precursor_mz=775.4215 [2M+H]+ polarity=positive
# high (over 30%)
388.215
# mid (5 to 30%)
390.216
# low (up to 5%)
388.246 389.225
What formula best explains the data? C20H26FN5O2
Instrument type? Bruker timsTOF Pro 2
Which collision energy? 20 eV
Collision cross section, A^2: 269.2
